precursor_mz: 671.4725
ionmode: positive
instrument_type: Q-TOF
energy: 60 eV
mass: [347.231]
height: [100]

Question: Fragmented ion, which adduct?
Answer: [2M+Na]+
Question: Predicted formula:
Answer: C18H32N2O3
